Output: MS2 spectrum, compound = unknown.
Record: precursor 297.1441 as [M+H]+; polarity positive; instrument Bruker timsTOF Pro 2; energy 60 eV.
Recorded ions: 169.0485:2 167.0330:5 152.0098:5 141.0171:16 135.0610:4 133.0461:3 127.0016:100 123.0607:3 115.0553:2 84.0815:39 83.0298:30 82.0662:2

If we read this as [M+H]+, the neutral should be 297.1441 - 1.0073 = 296.1368 Da.
29 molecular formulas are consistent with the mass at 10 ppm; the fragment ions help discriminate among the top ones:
C9H21ClN6O3 +1.5 ppm, 78%
C15H21FN2OS +3.2 ppm, 100%
C12H19F3N2O3 +6.9 ppm, 47%
C10H16N8O3 +7.7 ppm, 81%
C8H18F2N8S +8.5 ppm, 98%
C15H21FN2OS or C8H18F2N8S? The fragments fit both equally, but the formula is C15H21FN2OS (+3.2 ppm, RDBE 6).
Proposed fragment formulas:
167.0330 C9H8FS+, loss of C6H14N2O
152.0098 C8H5FS+, loss of C7H17N2O
141.0171 C7H6FS+, loss of C8H16N2O
127.0016 C6H4FS+, loss of C9H18N2O
84.0815 C5H10N+, loss of C10H12FNOS; tetrahydropyridinium (piperidine type)
Parts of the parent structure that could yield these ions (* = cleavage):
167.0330 *C(C)CSc1ccc(F)cc1
152.0098 *C(*)CSc1ccc(F)cc1
141.0171 *CSc1ccc(F)cc1
127.0016 *Sc1ccc(F)cc1
With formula C15H21FN2OS, the structure that explains the spectrum is CC(CSc1ccc(F)cc1)C(=O)NC1CCCNC1.
